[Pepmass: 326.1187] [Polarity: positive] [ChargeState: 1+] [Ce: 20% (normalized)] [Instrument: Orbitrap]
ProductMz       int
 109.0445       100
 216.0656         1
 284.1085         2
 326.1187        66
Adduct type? [M+H]+. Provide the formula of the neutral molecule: C19H16FNO3. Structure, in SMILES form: COC(=O)c1cc(OCc2ccccc2F)c2cc(C)ccc2n1.
